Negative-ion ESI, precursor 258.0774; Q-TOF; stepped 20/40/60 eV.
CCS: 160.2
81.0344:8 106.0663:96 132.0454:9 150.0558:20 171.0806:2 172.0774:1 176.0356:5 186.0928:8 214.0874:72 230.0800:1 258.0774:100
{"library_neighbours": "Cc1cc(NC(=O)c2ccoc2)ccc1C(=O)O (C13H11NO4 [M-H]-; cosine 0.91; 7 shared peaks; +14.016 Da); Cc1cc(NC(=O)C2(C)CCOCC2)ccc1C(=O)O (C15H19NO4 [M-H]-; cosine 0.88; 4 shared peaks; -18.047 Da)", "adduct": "[M-H]-", "candidate_formulas": "C14H13NO4 (+0.8 ppm), C12H15F2NOS (+1.7 ppm), C8H19Cl2N3O2 (-2.9 ppm), C11H14FNO5 (-3.6 ppm), C5H12F3N7S (+7.6 ppm); 23 CHNOPSFCl formulas within 10 ppm", "formula": "C14H13NO4", "fragments": "214.0874 C13H12NO2-, 186.0928 C12H12NO-, 176.0356 C9H6NO3-, 150.0558 C8H8NO2-, 132.0454 C8H6NO-, 106.0663 C7H8N-, 81.0344 C5H5O-", "groups": "carboxylic acid, amide, benzene ring, furan", "name": "2-methyl-4-(2-methylfuran-3-amido)benzoic acid", "smiles": "Cc1cc(NC(=O)c2ccoc2C)ccc1C(=O)O"}
